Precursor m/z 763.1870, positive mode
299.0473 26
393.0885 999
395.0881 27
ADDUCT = [2M+Na]+
FORMULA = C19H18N2O4S
INSTRUMENT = Bruker timsTOF Pro 2
COLLISION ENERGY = 60 eV
CCS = 258.5
